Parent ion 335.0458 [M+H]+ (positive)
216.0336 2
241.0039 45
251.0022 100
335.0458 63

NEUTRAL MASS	334.0388
FORMULA	C15H12Cl2N4O
FRAGMENTS	251.0022 C13H9Cl2O+; 241.0039 C9H7Cl2N4+
SMILES	c1ccoc1C1CC(c2ccc(Cl)c(Cl)c2)Nc2ncnn21
INSTRUMENT	Orbitrap ID-X
COLLISION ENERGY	20% (normalized)
